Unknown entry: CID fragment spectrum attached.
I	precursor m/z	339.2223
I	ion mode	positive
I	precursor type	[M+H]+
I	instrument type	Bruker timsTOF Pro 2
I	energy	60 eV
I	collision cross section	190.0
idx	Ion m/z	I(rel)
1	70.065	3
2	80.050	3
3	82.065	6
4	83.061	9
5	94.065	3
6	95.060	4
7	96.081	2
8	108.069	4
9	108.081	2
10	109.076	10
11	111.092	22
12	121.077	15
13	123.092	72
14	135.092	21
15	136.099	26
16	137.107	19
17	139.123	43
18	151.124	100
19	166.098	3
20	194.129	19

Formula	C17H30N4OS
Smiles	CCSC1CCC(NC(=O)NCc2c(CC)nn(C)c2CC)C1
